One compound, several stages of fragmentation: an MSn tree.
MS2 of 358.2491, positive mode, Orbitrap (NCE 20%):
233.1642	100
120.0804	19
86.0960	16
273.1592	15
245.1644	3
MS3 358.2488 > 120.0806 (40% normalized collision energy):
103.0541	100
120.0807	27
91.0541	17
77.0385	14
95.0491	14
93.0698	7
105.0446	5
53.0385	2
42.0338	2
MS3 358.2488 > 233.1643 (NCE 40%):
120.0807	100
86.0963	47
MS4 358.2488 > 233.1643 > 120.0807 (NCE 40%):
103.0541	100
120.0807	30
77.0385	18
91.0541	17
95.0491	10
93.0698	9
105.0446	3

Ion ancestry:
C21H32N3O2+ -(C13H22N2O2)-> C8H10N+
C21H32N3O2+ -(C7H11NO)-> C14H21N2O+ -(C6H11NO)-> C8H10N+
Ion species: [M+H]+. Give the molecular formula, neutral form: C21H31N3O2. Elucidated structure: O=C(NC1CCCCC1)NC(Cc1ccccc1)C(=O)N1CCCCC1.
